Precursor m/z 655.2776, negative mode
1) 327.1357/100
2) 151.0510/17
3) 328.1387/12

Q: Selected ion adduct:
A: [2M-H]-
Q: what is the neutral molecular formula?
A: C18H20N2O4
Q: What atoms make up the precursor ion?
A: C36H39N4O8-
Q: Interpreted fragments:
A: 327.1357 C18H19N2O4-, 151.0510 C7H7N2O2-
Q: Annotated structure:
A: CCC(CNC(=O)c1cccc(=O)n1C)(C(=O)O)c1ccccc1
Q: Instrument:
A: Bruker timsTOF Pro 2
Q: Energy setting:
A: 20 eV
Q: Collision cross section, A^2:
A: 248.1
